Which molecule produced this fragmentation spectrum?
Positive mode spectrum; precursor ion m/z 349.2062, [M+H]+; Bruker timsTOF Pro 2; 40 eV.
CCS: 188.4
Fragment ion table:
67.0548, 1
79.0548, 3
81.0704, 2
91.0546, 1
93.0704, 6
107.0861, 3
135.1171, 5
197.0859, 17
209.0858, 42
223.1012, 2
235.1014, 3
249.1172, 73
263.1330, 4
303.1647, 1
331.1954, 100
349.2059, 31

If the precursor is [M+H]+, then M = 349.2062 - 1.0073 = 348.1989 Da.
Within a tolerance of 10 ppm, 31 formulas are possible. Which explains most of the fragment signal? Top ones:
C18H34ClO2P +1.2 ppm, 100%
C18H28N4OS +1.6 ppm, 100%
C10H24N10O4 +2.1 ppm, 100%
C17H32O5S +5.4 ppm, 100%
C14H28N4O6 -5.6 ppm, 100%
Candidates C18H28N4OS and C10H24N10O4 share identical fragment coverage; final call C18H28N4OS (+1.6 ppm, RDBE 7).
Fragments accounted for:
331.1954 C18H27N4S+, loss of water (H2O)
263.1330 C13H19N4S+, loss of C5H10O
249.1172 C12H17N4S+, loss of C6H12O
235.1014 C11H15N4S+, loss of C7H14O
209.0858 C9H13N4S+, loss of C9H16O
197.0859 C8H13N4S+, loss of C10H16O
135.1171 C10H15+, loss of C8H14N4OS
107.0861 C8H11+, loss of C10H18N4OS
93.0704 C7H9+, loss of C11H20N4OS
Substructures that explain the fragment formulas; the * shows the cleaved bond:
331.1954 *C1CCCCC1C1CCCN1c1cc(N2CCSCC2)ncn1
263.1330 *C(*)C1CCCN1c1cc(N2CCSCC2)ncn1
249.1172 *C1CCCN1c1cc(N2CCSCC2)ncn1
235.1014 *CCCN(*)c1cc(N2CCSCC2)ncn1
What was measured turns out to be OC1CCCCC1C1CCCN1c1cc(N2CCSCC2)ncn1, i.e. C18H28N4OS.
